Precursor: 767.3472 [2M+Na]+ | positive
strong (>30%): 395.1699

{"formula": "C19H24N4O4", "instrument": "Bruker timsTOF Pro 2", "collision_energy": "40 eV", "ccs": "264.0"}
